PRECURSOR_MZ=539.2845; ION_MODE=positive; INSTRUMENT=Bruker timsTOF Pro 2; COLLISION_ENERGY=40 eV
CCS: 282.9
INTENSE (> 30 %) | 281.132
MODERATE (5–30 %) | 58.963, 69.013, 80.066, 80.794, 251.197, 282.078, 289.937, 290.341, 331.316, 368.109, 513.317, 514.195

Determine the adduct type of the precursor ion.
[2M+Na]+
Best-fit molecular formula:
C14H18N4O
